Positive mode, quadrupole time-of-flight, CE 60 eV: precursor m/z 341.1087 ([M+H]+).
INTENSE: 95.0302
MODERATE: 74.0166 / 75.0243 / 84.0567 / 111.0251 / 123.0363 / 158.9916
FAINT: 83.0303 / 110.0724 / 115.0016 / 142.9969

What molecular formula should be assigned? C14H17FN4O3S. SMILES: COC1CC(c2nncn2C)N(S(=O)(=O)c2ccccc2F)C1. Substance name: 3-[(2S,4R)-1-(2-fluorobenzenesulfonyl)-4-methoxypyrrolidin-2-yl]-4-methyl-4H-1,2,4-triazole.
